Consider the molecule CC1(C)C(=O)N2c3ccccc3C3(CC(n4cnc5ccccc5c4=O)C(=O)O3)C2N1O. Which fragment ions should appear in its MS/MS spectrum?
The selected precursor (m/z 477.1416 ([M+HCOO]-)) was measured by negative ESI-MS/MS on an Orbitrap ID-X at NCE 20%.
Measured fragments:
s > 30 % at m/z 145.0404 [C8H5N2O-] 171.0923 [C11H11N2-] 431.1342 [C23H19N4O5-].
m 5–30 % at m/z 159.0557 [C9H7N2O-] 226.0735 241.0966 [C14H13N2O2-] 285.0872 [C15H13N2O4-] 401.1363.
